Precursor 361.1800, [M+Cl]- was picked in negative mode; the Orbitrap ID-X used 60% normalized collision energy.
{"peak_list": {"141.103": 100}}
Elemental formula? C19H26N4O. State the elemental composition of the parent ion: C19H26ClN4O-. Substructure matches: amide, secondary amine, benzene ring, pyrrolidine, imidazole. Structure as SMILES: CCC(NC(=O)CCC1CCNC1)c1ncc(-c2ccccc2)[nH]1.
